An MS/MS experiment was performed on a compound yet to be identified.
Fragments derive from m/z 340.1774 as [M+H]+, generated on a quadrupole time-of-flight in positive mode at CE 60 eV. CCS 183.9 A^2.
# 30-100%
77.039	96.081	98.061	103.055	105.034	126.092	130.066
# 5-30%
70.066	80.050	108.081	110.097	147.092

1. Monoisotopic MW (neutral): 339.1695
2. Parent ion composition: C18H22N5O2+
3. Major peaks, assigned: 130.066 C9H8N+; 96.081 C6H10N+; 77.039 C6H5+
4. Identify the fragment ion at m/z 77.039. C6H5+
5. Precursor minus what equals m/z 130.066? C9H14N4O2
6. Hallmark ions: 77.039 = phenyl
7. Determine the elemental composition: C18H21N5O2
8. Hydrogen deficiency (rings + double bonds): 11
9. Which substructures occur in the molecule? alcohol, tertiary amine, benzene ring, piperidine
10. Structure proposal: C(n1ccnn1)C1(O)CCCN(Cc2cc(-c3ccccc3)on2)C1
